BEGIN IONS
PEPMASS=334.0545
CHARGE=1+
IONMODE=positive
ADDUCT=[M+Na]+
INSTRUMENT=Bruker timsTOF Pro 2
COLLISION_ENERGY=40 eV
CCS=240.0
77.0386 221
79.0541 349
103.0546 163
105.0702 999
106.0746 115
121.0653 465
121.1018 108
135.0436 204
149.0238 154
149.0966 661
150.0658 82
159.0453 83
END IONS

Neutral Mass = 311.0650
Fragments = 149.0966 C10H13O+, 121.1018 C9H13+, 121.0653 C8H9O+, 105.0702 C8H9+, 103.0546 C8H7+, 79.0541 C6H7+, 77.0386 C6H5+
Formula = C14H17NO3S2
Rdbe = 7
Groups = sulfonamide; benzene ring; thiophene
Smiles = CCOc1cc(C)ccc1CNS(=O)(=O)c1ccsc1
